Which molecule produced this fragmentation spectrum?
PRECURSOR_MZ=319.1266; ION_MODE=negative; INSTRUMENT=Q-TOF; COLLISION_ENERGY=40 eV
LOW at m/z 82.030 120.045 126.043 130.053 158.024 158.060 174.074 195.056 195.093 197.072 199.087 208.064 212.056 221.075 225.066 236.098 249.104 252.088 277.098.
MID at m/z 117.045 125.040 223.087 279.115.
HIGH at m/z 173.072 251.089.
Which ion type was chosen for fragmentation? [M-H]-. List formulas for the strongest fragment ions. 279.115 C17H15N2O2-; 223.087 C14H11N2O-; 173.072 C10H9N2O-. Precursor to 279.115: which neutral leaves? F2H2. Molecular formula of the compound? C17H18F2N2O2. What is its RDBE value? 9. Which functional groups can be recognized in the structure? amide; benzene ring. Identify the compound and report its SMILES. o1cc(C)nc1-c1cccc(NC(=O)CC2CCCC2(F)F)c1.
